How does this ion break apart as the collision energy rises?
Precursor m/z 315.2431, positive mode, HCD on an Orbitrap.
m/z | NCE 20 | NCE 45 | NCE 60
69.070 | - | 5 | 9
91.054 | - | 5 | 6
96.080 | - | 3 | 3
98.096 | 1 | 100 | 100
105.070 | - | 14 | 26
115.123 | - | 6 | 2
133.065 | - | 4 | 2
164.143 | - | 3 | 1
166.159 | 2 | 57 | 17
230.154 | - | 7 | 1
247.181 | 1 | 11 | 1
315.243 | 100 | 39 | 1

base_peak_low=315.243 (C20H31N2O+); base_peak_high=98.096 (C6H12N+)
- Adduct: [M+H]+
- Interpreted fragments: 247.181 C15H23N2O+; 166.159 C11H20N+; 105.070 C8H9+; 98.096 C6H12N+
- From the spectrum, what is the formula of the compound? C20H30N2O
- Proposed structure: N(CC1CCN(C2CCCC2)CC1)C(=O)CCc1ccccc1
